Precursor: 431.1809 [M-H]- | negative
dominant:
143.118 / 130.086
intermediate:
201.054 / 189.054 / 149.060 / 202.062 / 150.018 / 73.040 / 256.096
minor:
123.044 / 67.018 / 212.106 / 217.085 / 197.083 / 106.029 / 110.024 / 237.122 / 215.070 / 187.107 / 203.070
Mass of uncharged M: 432.1897
Best-fit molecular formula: C22H28N2O7
Assigned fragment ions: 201.054 C12H9O3-, 143.118 C7H15N2O-, 130.086 C6H12NO2-
Which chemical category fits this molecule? Organic acids and derivatives / Carboxylic acids and derivatives
Please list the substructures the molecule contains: carboxylic acid; amide; phenol; benzene ring
Please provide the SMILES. Cc1c(CCC(=O)NCC(=O)NC(CC(C)C)C(=O)O)c(=O)oc2c(C)c(O)ccc12
Name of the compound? EiM07-28458
MS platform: Orbitrap ID-X
CE: NCE 60%
